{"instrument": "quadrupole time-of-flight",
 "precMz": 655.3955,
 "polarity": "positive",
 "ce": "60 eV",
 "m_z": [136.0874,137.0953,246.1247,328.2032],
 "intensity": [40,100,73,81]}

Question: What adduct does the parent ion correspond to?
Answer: [2M+H]+
Question: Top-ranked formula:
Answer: C19H25N3O2
Question: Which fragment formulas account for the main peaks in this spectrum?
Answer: 328.2032 C19H26N3O2+; 246.1247 C13H16N3O2+; 137.0953 C9H13O+; 136.0874 C7H10N3+
Question: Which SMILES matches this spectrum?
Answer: c1cc(OC2CCCCC2)ccc1OCc1nnc2n1CCCC2
